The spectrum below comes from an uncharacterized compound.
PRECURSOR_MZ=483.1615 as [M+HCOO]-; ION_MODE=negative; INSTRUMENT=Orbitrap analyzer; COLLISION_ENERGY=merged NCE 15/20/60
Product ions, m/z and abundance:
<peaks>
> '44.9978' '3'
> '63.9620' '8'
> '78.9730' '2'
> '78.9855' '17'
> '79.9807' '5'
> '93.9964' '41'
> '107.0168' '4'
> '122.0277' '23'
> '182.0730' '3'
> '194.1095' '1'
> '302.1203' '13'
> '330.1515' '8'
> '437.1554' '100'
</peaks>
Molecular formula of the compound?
C21H30N2O4S2
Proposed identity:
Mibampator
Q: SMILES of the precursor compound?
CC(CNS(=O)(=O)C(C)C)c1ccc(-c2ccc(CCNS(C)(=O)=O)cc2)cc1
